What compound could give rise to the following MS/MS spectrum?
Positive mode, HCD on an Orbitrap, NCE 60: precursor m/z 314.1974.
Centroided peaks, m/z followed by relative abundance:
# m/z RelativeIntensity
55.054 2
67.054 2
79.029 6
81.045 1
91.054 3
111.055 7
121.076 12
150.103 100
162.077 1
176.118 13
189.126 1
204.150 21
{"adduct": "[M+H]+", "neutral_mass": "313.1903", "formula": "C17H23N5O", "smiles": "Cc1cnc(OC2CCN(c3ccnc(C(C)C)n3)CC2)nc1"}
